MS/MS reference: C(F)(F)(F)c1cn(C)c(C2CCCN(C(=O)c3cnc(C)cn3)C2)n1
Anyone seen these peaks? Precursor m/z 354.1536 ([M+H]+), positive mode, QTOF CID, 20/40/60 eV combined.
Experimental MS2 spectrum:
354.154 / 999 (C16H19F3N5O+), 334.148 / 678 (C16H18F2N5O+), 268.157 / 64, 217.096 / 111 (C10H12F3N2+), 195.094 / 224, 175.088 / 124 (C10H11N2O+), 121.041 / 39 (C6H5N2O+), 93.045 / 261
Collision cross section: 176.3
